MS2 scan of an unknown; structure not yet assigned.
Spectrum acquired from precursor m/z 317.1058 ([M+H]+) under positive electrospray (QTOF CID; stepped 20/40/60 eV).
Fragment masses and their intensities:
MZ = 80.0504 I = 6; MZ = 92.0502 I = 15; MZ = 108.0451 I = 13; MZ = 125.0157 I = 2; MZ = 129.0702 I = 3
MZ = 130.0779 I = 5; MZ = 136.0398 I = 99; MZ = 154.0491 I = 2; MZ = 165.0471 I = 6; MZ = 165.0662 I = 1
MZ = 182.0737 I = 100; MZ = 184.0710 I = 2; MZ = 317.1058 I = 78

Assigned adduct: [M+H]+. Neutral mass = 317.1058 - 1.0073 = 316.0985 Da.
Accurate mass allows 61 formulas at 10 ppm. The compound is C17H17ClN2O2 (+2.1 ppm, 10 rings plus double bonds).
Fragment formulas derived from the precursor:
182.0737 C10H13ClN+, loss of C7H5NO2
165.0471 C10H10Cl+, loss of C7H8N2O2
136.0398 C7H6NO2+, loss of C10H12ClN
130.0779 C10H10+, loss of C7H8ClN2O2
108.0451 C6H6NO+, loss of C11H12ClNO
92.0502 C6H6N+, loss of C11H12ClNO2
80.0504 C5H6N+, loss of C12H12ClNO2
Substructure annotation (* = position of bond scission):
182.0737 *N1CCC(c2cccc(Cl)c2)C1
165.0471 *CCC(C*)c1cccc(Cl)c1
136.0398 *C(=O)c1cncc(C)c1O
108.0451 *c1cncc(C)c1O
Identification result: 3-[3-(3-chlorophenyl)pyrrolidine-1-carbonyl]-5-methylpyridin-4-ol (C17H17ClN2O2) with SMILES Cc1cncc(C(=O)N2CCC(c3cccc(Cl)c3)C2)c1O.
